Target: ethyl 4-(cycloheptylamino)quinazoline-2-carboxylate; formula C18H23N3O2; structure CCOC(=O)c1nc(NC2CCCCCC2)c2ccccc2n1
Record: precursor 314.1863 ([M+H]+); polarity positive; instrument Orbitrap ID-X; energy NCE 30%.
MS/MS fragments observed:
strong (>30%): 98.0960 [C6H12N+] 105.0694 210.1234 218.0923 [C11H12N3O2+] 258.1599 [C15H20N3O+] 314.1864 [C18H24N3O2+]
medium (5-30%): 144.0561 146.0708 [C8H8N3+] 150.0910 162.0658 [C8H8N3O+] 165.1019 184.0753 190.0606 [C9H8N3O2+] 218.1281 [C12H16N3O+] 242.1649 [C15H20N3+]
